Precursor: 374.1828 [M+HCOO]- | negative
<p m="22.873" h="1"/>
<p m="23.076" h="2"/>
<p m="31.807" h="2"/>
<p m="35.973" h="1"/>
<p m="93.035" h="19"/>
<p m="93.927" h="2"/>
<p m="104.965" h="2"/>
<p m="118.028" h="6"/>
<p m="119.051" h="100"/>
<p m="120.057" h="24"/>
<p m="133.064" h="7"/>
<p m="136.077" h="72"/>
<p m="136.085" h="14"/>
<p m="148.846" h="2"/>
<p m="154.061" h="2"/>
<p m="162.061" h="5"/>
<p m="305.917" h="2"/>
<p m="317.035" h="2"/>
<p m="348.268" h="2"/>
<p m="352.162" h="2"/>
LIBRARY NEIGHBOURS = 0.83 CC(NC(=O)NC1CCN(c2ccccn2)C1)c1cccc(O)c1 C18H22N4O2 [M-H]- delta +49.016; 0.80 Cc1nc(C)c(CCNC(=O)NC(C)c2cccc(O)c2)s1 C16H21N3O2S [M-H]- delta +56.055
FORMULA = C17H23N5O2
SMILES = CC(NC(=O)NC(C)c1nnc2n1CCCC2)c1cccc(O)c1
INSTRUMENT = Bruker timsTOF Pro 2
COLLISION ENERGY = 60 eV
CCS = 182.3
